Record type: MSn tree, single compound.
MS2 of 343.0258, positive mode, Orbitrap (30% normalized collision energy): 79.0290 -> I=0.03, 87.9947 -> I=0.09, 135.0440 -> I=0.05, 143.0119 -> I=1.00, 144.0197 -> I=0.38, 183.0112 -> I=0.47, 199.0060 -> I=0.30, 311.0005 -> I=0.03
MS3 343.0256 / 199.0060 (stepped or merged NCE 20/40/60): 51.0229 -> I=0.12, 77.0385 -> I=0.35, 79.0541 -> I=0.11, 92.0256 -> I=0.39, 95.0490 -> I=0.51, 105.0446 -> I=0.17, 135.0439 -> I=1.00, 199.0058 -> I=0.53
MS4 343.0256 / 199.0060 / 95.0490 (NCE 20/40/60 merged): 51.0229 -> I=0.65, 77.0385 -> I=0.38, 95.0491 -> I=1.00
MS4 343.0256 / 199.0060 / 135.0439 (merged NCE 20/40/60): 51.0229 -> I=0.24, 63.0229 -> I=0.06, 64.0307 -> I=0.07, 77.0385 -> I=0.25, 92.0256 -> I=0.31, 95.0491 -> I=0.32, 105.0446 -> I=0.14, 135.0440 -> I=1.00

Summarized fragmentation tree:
C12H12ClN4O4S+, minus C4H5ClN4 gives C8H7O4S+, minus C2O3S gives C6H7O+
C12H12ClN4O4S+, minus C4H5ClN4 gives C8H7O4S+, minus O2S gives C8H7O2+
{"adduct": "[M+H]+", "formula": "C12H11ClN4O4S", "smiles": "N(Nc1ccc(Cl)nn1)S(=O)(=O)c1ccccc1C(=O)OC"}
